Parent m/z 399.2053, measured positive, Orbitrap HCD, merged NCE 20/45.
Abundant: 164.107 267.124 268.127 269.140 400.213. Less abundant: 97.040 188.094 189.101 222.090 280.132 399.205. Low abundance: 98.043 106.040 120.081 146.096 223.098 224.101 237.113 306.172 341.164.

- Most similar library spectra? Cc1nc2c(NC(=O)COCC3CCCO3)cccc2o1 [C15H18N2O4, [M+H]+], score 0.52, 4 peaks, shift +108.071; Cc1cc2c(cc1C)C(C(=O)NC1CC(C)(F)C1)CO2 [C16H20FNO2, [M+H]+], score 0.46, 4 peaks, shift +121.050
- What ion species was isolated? [M]+
- Molecular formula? C24H25N5O
- MS2 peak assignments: 280.132 C16H16N4O+; 267.124 C15H15N4O+; 164.107 C10H14NO+; 146.096 C10H12N+; 120.081 C8H10N+
- Loss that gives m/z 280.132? C8H9N
- What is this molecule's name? N-(3,5-DIMETHYLPHENYL)-2-[4-(MORPHOLIN-4-YL)PHENYL]IMIDAZO[1,2-A]PYRAZIN-3-AMINE
- What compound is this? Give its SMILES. Cc1cc(C)cc(Nc2c(-c3ccc(N4CCOCC4)cc3)nc3cnccn23)c1
